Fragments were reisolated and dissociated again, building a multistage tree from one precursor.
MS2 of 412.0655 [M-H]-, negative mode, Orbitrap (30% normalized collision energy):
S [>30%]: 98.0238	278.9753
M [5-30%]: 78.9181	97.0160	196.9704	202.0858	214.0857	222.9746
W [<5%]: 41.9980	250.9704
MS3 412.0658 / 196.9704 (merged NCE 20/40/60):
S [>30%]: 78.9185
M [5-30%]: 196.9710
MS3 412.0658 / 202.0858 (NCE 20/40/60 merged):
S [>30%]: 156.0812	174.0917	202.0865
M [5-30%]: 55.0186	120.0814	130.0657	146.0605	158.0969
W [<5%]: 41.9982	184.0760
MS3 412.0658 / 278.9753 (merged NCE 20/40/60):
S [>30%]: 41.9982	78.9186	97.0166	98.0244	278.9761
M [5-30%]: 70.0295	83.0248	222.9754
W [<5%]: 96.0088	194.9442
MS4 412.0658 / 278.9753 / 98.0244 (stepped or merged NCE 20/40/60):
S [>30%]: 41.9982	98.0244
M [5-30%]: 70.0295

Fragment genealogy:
C20H19BrN3O2-, minus C13H13NO2 gives C7H6BrN2-
C20H19BrN3O2-, minus C8H7BrN2 gives C12H12NO2-
C20H19BrN3O2-, minus C9H11N gives C11H8BrN2O2-, minus C7H4BrN gives C4H4NO2-
Candidate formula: C20H20BrN3O2. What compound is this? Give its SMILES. Cc1ccc(N2CC(C(=O)NN=Cc3ccc(Br)cc3)CC2=O)c(C)c1. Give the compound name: N'-[(E)-(4-bromophenyl)methylidene]-1-(2,4-dimethylphenyl)-5-oxopyrrolidine-3-carbohydrazide.
